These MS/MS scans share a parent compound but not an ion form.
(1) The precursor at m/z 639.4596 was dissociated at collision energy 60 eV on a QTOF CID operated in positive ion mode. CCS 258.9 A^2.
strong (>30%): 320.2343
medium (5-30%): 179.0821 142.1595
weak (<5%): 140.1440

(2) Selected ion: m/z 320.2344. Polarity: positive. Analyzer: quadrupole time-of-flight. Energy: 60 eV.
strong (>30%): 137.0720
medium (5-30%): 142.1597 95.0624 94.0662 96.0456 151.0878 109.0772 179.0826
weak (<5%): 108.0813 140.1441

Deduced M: 319.2262 from 639.4596 as [2M+H]+, 319.2271 from 320.2344 as [M+H]+.
1. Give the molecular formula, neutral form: C18H29N3O2
2. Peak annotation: from the [M+H]+ precursor, 142.1597 C9H20N+, 137.0720 C7H9N2O+, 96.0456 C5H6NO+, 95.0624 C5H7N2+, 94.0662 C6H8N+
3. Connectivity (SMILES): Cc1nc(=O)[nH]c(C)c1CCC(=O)N1CCC(C(C)(C)C)CC1
